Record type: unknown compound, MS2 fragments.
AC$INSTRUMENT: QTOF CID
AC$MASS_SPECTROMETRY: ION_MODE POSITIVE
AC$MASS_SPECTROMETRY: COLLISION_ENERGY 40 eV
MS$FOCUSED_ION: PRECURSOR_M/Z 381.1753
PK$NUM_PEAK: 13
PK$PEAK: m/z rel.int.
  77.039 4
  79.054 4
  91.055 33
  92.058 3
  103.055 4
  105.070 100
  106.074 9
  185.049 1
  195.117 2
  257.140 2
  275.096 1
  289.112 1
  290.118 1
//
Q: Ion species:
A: [M+H]+
Q: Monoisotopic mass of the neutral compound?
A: 380.1671
Q: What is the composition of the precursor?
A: C21H25N4OS+
Q: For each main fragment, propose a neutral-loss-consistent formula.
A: 105.070 C8H9+, 91.055 C7H7+, 77.039 C6H5+
Q: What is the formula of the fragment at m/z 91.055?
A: C7H7+
Q: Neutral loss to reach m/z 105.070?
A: C13H16N4OS
Q: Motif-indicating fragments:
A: 91.055 = benzyl/tropylium, 77.039 = phenyl
Q: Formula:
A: C21H24N4OS
Q: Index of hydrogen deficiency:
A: 12
Q: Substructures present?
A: thioether, benzene ring, morpholine
Q: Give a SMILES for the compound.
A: O1CCN(c2nnc(SCc3cccc(C)c3)n2Cc2ccccc2)CC1
